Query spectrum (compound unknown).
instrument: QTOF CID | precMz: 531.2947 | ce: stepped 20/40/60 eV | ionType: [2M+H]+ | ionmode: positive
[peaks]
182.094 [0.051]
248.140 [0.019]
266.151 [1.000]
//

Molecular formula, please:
C13H19N3O3
Which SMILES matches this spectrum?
COC(=O)C1CCn2c(nnc2C2CCCCO2)C1
